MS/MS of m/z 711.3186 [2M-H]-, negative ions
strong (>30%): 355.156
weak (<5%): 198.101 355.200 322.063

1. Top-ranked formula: C22H20N4O
2. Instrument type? Bruker timsTOF Pro 2
3. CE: 40 eV
4. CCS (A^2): 265.9
